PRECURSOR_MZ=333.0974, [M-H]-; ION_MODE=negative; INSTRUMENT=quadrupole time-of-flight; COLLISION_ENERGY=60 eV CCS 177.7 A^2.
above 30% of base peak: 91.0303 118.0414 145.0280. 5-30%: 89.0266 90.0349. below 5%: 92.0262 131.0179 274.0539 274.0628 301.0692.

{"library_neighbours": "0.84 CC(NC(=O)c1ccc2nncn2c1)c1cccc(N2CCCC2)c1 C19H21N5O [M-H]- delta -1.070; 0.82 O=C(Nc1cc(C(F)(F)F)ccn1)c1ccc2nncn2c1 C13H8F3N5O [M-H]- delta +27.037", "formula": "C16H13F3N4O", "fragments": "145.0280 C7H4F3-; 118.0414 C6H4N3-", "rdbe": "11", "groups": "amide; benzene ring; pyridine; trifluoromethyl", "name": "N-{1-[3-(trifluoromethyl)phenyl]ethyl}-[1,2,4]triazolo[4,3-a]pyridine-6-carboxamide", "smiles": "CC(NC(=O)c1ccc2nncn2c1)c1cccc(C(F)(F)F)c1"}
